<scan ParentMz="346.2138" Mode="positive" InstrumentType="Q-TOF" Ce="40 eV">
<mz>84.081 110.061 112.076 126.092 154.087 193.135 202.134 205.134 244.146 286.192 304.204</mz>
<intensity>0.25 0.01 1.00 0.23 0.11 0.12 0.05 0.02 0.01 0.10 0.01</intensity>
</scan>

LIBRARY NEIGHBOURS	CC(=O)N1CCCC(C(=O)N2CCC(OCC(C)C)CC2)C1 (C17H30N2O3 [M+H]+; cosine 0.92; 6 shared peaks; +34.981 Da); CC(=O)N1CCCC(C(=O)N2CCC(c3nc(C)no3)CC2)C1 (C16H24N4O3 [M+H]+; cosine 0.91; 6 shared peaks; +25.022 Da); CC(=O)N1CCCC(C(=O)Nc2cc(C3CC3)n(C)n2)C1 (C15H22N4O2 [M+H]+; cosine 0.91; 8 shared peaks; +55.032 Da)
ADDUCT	[M+H]+
NEUTRAL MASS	345.2052
FORMULA	C19H27N3O3
FRAGMENTS	193.135 C11H17N2O+; 154.087 C8H12NO2+; 126.092 C7H12NO+; 112.076 C6H10NO+; 84.081 C5H10N+
DIAGNOSTIC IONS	84.081 = tetrahydropyridinium (piperidine type)
SMILES	CC(=O)N1CCCC(C(=O)Nc2cccc(NC(=O)C(C)(C)C)c2)C1
NAME	1-acetyl-N-[3-(2,2-dimethylpropanamido)phenyl]piperidine-3-carboxamide
